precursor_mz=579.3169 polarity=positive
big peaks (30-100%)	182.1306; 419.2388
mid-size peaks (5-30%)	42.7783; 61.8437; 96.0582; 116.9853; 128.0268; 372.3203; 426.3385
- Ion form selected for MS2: [2M+Na]+
- MolecularFormula: C15H22N2O3
- Which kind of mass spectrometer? Bruker timsTOF Pro 2
- Energy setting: 60 eV
- Collision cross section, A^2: 226.7
